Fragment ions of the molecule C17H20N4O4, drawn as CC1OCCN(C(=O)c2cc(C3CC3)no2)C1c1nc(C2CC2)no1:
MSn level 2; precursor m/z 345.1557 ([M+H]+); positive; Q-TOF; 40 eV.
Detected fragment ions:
peaks = [
    (82.065, 6),
    (100.076, 11),
    (108.045, 26),
    (126.055, 9),
    (136.040, 100),
    (152.071, 7),
    (172.076, 21),
    (235.108, 25)
]
CCS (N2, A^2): 186.6
